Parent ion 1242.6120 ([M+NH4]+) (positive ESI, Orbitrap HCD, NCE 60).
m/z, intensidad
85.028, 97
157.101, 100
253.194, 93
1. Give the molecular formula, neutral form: C57H92O28
2. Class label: Steroidal glycosides
3. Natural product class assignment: Terpenoids > Steroids
4. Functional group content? alcohol; glycoside; steroid-type tetracycle
5. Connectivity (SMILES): CC1OC(OC2C(CO)OC(OC3CCC4(C)C(=CCC5C4CCC4(C)C5CC5OC6(CCC(C)(COC7OC(CO)C(O)C(O)C7O)O6)C(C)C54)C3)C(OC3OC(CO)C(O)C(OC4OC(CO)C(O)C(O)C4O)C3O)C2O)C(O)C(O)C1O
6. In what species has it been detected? Avena sativa
